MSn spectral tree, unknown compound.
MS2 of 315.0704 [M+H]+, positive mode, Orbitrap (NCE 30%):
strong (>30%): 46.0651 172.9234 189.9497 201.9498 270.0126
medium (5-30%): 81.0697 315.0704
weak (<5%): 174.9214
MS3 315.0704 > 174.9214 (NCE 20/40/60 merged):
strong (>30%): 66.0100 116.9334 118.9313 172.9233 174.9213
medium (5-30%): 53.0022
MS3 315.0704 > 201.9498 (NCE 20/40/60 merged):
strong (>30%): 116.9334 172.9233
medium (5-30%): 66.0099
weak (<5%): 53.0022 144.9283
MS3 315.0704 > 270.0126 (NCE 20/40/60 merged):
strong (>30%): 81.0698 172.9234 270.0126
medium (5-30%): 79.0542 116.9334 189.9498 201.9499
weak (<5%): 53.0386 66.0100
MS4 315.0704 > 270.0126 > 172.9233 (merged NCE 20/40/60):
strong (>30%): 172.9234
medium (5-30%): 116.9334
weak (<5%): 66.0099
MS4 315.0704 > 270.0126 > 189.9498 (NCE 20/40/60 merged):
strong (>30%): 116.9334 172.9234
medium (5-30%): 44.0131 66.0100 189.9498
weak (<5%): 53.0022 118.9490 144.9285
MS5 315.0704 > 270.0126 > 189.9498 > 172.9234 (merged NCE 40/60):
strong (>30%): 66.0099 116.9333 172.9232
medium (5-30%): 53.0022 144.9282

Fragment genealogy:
C13H20BrN2O2+ -(C7H15N)-> C6H5BrNO2+
C13H20BrN2O2+ -(C2H7N)-> C11H13BrNO2+ -(C6H11N)-> C5H2BrO2+
C13H20BrN2O2+ -(C2H7N)-> C11H13BrNO2+ -(C6H8)-> C5H5BrNO2+ -(H3N)-> C5H2BrO2+
FORMULA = C13H19BrN2O2
SMILES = CN(C)C1(CNC(=O)c2ccc(Br)o2)CCCC1
